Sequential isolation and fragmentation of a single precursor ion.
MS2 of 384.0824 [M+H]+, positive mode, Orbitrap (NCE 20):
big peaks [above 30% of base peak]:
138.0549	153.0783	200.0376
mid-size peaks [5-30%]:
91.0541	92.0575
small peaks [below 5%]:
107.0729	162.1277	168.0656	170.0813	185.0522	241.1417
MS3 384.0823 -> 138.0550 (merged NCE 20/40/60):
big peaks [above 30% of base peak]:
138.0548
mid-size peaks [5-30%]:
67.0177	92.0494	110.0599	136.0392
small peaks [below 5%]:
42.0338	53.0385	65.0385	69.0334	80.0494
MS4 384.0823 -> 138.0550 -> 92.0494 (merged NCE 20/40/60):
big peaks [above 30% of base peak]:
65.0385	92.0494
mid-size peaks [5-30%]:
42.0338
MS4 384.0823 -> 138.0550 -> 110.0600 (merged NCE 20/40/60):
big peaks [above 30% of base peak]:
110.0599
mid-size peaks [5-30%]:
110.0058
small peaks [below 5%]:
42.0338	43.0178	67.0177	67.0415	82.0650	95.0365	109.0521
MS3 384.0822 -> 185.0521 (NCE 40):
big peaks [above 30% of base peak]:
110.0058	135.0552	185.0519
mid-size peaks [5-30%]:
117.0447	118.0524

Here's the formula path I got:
C16H16F2N3O4S+ -(C9H8F2N2O2S)-> C7H8NO2+ -(CH2O2)-> C6H6N+
C16H16F2N3O4S+ -(C9H8F2N2O2S)-> C7H8NO2+ -(CO)-> C6H8NO+
C16H16F2N3O4S+ -(C8H9NO3S)-> C8H7F2N2O+
Formula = C16H15F2N3O4S
Class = Organoheterocyclic compounds > Benzimidazoles > Sulfinylbenzimidazoles
Name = pantoprazole
Smiles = COc1ccnc(C[S+]([O-])c2nc3ccc(OC(F)F)cc3[nH]2)c1OC
